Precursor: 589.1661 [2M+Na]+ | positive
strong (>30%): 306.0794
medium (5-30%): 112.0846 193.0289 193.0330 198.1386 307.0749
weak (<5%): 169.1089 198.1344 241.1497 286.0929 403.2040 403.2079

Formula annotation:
C13H17NO4S
Present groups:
carboxylic acid; amide; morpholine; thiophene
Report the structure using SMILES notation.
CCc1sc(C(=O)N2CCOCC2C(=O)O)cc1C
Identity:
4-(5-ethyl-4-methylthiophene-2-carbonyl)morpholine-3-carboxylic acid
MS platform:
Bruker timsTOF Pro 2
CE:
40 eV
Collision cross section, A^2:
239.4
